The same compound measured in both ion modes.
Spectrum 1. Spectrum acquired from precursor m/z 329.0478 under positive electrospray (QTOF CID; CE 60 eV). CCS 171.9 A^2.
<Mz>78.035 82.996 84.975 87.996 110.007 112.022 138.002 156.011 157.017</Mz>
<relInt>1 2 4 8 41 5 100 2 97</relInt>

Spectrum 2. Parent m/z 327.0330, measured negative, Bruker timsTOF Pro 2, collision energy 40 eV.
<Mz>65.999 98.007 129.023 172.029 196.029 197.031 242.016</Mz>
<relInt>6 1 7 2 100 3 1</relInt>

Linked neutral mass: 328.0405 from 329.0478 as [M+H]+, 328.0403 from 327.0330 as [M-H]-
{"formula": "C12H13ClN4O3S", "fragments": "from the [M+H]+ precursor, 157.017 C6H6ClN2O+; 138.002 C6H4NOS+; 112.022 C5H6NS+; 110.007 C5H4NS+", "smiles": "Cn1nc(C(=O)NCCc2nc(C(=O)O)cs2)c(Cl)c1C"}
